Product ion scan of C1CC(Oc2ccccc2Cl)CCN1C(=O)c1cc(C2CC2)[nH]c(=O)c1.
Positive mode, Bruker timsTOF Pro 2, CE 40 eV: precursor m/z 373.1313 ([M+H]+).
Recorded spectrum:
135.0683 100
162.0555 23 C9H8NO2+
245.1293 16 C14H17N2O2+
373.1324 11 C20H22ClN2O3+
134.0608 9 C8H8NO+
191.0822 9 C10H11N2O2+
203.0818 7 C11H11N2O2+
84.0815 6 C5H10N+
106.0659 3 C7H8N+
107.0497 2 C7H7O+
177.1022 2 C10H13N2O+
